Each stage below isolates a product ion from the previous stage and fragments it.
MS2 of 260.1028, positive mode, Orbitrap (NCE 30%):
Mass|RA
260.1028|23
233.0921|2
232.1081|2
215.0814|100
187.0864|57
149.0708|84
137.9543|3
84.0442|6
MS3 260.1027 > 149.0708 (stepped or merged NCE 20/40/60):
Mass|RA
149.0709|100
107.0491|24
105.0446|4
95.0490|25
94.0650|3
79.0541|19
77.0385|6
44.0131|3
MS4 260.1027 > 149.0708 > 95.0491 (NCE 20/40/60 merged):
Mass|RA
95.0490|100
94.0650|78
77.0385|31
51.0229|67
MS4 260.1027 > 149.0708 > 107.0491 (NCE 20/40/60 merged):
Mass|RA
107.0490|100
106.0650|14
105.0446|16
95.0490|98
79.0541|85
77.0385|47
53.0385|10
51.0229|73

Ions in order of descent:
C13H14N3O3+ -(C5H5NO2)-> C8H9N2O+ -(C2H2N2)-> C6H7O+
C13H14N3O3+ -(C5H5NO2)-> C8H9N2O+ -(CH2N2)-> C7H7O+
ADDUCT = [M+H]+
FORMULA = C13H13N3O3
SMILES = Cc1ccc2oc(NC3CCC(=O)NC3=O)nc2c1
